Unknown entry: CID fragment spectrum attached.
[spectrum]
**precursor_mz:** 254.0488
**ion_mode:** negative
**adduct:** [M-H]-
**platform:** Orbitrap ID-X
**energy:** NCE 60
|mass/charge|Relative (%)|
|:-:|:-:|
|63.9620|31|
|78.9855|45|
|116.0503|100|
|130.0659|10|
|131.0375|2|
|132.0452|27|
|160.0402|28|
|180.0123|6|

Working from [M-H]-: M = 254.0488 + 1.0073 = 255.0561 Da.
At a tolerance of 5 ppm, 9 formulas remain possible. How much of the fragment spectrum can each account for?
C12H6FN5O +1.7 ppm, 52%
C11H13NO4S -1.8 ppm, 100%
C9H7F2N5O2 -2.8 ppm, 63%
C10H11FN3O2P -4.8 ppm, 69%
The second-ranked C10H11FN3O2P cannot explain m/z 78.9855, whereas C11H13NO4S assigns it as CH3O2S-.
C11H13NO4S accounts for the largest share of fragment intensity and is selected (-1.8 ppm, RDBE 6).
Fragment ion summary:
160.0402 C9H6NO2-, loss of C2H6O2S
132.0452 C8H6NO-, loss of C3H6O3S
116.0503 C8H6N-, loss of C3H6O4S
78.9855 CH3O2S-, loss of C10H9NO2
63.9620 O2S-, loss of C11H12NO2
These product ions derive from CC1Cc2cc(C(=O)O)ccc2N1S(C)(=O)=O, molecular formula C11H13NO4S.
